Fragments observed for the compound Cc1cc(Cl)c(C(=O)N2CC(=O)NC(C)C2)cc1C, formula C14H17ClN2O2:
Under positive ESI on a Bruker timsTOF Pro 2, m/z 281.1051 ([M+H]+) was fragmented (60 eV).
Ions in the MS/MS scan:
77.039   0.84 (C6H5+),
101.039   0.03 (C8H5+),
102.047   0.09 (C8H6+),
103.055   1.00 (C8H7+),
104.063   0.49 (C8H8+),
139.032   0.52 (C8H8Cl+),
167.027   0.28 (C9H8ClO+)
